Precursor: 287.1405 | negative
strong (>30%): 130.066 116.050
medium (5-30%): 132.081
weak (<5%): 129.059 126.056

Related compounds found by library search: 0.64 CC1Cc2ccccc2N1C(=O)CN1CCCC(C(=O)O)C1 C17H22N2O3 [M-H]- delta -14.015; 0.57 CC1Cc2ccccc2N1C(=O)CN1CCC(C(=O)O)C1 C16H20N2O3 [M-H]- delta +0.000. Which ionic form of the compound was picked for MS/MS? [M-H]-. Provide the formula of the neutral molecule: C16H20N2O3. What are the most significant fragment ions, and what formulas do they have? 132.081 C9H10N-; 130.066 C9H8N-; 126.056 C6H8NO2-; 116.050 C8H6N-. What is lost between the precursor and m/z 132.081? C7H9NO3. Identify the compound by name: 1-[2-(2-methyl-2,3-dihydro-1H-indol-1-yl)-2-oxoethyl]pyrrolidine-2-carboxylic acid. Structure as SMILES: CC1Cc2ccccc2N1C(=O)CN1CCCC1C(=O)O. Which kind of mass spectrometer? Bruker timsTOF Pro 2. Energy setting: 60 eV. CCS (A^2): 181.0.
